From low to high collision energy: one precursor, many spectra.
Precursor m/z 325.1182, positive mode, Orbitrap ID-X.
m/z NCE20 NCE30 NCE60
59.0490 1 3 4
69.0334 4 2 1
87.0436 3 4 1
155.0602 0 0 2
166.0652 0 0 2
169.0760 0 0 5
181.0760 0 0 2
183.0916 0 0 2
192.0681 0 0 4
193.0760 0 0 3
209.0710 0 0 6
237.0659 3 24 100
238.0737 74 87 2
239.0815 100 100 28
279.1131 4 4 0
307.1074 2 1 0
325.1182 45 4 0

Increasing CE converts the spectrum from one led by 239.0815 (C14H11N2O2+) to one led by 237.0659 (C14H9N2O2+).
What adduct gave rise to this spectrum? [M+H]+
Peak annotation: 239.0815 C14H11N2O2+, 238.0737 C14H10N2O2+, 237.0659 C14H9N2O2+
Which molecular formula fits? C18H16N2O4
What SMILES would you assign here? CC(C)(Oc1cc2c(cc1-c1cncc(C#N)c1)CCO2)C(=O)O
